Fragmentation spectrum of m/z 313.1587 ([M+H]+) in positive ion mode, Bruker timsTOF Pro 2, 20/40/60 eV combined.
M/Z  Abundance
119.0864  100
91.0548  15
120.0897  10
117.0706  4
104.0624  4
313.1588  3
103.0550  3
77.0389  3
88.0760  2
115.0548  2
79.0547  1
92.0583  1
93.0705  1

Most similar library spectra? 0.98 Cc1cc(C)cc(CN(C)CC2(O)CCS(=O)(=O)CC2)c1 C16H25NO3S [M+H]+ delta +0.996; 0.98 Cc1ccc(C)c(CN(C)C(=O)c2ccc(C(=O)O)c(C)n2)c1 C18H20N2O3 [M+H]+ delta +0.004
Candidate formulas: C15H24N2O3S (+2.1 ppm), C16H17FN6 (+5.0 ppm), C9H25N6O2PS (+5.4 ppm); 35 CHNOPSFCl formulas within 10 ppm
What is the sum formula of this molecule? C15H24N2O3S
Telltale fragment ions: 91.0548 = benzyl/tropylium; 77.0389 = phenyl
Resolved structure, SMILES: c1cc(CNCCS(=O)(=O)N2CCOCC2)cc(C)c1C
